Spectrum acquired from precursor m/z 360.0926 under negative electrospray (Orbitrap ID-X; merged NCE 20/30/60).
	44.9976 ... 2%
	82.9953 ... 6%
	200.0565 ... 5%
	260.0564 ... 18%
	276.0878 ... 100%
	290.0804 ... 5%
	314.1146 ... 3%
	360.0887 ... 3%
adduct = [M-H]-
neutral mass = 361.0997
formula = C19H15N5OS
precursor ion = C19H14N5OS-
smiles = c1ccccc1-n1nc(C)c2cc3c(nc21)NC(c1cccs1)NC3=O
